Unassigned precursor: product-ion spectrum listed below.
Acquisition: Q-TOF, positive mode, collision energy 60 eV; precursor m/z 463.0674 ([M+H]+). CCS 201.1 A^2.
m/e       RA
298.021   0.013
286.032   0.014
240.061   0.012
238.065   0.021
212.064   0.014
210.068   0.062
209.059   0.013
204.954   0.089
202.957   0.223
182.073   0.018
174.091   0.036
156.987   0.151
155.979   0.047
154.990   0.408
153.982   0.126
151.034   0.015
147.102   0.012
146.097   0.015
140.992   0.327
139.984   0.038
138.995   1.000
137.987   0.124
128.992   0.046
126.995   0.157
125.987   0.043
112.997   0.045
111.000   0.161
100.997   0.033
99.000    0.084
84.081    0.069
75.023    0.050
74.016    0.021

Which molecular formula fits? C20H19ClN4O3S2. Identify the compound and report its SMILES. O=C(Nc1nc(-c2ccccn2)cs1)c1cc(S(=O)(=O)N2CCCCC2)ccc1Cl.
